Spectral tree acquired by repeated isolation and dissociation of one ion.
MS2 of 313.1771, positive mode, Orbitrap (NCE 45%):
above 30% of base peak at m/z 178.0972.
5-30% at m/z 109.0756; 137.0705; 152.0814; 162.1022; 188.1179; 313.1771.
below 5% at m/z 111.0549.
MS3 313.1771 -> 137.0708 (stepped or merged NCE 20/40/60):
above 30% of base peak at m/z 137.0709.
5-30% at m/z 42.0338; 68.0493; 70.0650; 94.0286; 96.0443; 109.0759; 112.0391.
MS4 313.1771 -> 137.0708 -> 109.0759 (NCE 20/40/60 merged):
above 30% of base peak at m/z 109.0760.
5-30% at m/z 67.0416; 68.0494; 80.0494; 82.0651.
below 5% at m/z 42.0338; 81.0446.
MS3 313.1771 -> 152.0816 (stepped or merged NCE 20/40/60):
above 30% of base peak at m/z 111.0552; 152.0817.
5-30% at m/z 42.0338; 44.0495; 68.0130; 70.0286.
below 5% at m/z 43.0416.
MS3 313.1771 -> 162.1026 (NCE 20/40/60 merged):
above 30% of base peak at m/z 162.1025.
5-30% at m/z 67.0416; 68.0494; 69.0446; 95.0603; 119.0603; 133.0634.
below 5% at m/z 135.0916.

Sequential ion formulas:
C16H21N6O+ -(C9H12N4)-> C7H9N2O+ -(CO)-> C6H9N2+
C16H21N6O+ -(C9H11N3)-> C7H10N3O+
C16H21N6O+ -(C7H9N3O)-> C9H12N3+
Adduct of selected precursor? [M+H]+
Determine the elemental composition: C16H20N6O
Name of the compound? 2-Cyclopropyl-4-[4-(6-methoxypyrimidin-4-yl)piperazin-1-yl]pyrimidine
Inferred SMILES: COc1cc(N2CCN(c3ccnc(C4CC4)n3)CC2)ncn1
